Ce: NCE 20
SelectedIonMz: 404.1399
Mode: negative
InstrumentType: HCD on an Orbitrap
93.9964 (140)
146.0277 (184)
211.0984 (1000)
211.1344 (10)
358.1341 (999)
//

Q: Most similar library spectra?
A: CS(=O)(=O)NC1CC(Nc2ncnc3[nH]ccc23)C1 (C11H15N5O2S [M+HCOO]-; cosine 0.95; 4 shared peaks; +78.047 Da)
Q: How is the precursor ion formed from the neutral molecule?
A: [M+HCOO]-
Q: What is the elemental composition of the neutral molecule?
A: C17H21N5O2S
Q: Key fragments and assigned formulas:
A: 358.1341 C17H20N5O2S-, 211.0984 C12H11N4-, 146.0277 C5H8NO2S-, 93.9964 CH4NO2S-
Q: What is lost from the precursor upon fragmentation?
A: CH2O2 (formic acid from the adduct) to 358.1341
Q: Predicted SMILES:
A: CS(=O)(=O)NC1CC(Nc2nc(-c3cccnc3)nc3c2CCC3)C1
